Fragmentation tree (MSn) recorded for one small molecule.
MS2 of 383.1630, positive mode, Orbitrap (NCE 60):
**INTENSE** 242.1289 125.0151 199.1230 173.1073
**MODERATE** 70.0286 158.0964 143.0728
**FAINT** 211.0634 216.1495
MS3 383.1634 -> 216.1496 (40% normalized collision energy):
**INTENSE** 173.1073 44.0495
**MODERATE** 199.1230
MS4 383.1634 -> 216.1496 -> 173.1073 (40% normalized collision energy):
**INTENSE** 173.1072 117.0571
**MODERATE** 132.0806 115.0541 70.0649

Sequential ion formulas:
C21H24ClN4O+ -(C8H6ClNO)-> C13H18N3+ -(C2H5N)-> C11H13N2+
Adduct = [M+H]+
Formula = C21H23ClN4O
Smiles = N(CCn1nc(C)c(-c2ccccc2)c1C)C(=O)NCc1ccc(Cl)cc1
